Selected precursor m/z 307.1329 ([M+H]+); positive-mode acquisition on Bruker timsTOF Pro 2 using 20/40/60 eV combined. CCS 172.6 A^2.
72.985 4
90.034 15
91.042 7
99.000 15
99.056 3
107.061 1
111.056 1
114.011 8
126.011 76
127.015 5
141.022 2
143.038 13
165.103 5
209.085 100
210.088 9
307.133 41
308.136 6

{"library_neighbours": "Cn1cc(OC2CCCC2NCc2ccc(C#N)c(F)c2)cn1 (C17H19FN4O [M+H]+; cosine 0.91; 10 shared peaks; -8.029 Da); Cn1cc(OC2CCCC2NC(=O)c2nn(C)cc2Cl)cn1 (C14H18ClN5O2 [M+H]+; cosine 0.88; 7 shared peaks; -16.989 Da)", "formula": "C15H19ClN4O", "fragments": "209.085 C11H14ClN2+; 126.011 C6H5ClN+; 90.034 C6H4N+", "groups": "secondary amine; pyridine; pyrazole; aryl chloride", "smiles": "Cn1cc(OC2CCCC2NCc2ccncc2Cl)cn1"}
